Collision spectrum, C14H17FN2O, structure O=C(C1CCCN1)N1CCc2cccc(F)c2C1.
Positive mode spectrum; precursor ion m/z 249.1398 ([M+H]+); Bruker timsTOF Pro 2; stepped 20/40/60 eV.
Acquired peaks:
abundant (above 30% of base peak): 70.0653 [C4H8N+] | less abundant (5-30%): 249.1400 [C14H18FN2O+] / 152.0872 [C9H11FN+] | low abundance (below 5%): 68.0494 [C4H6N+] / 180.0815 [C10H11FNO+]
CCS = 158.0
